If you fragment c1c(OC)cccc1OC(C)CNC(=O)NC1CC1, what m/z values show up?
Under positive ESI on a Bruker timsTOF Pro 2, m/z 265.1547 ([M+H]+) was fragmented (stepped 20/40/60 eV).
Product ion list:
over 30%: 141.103
5 to 30%: 125.060, 182.118
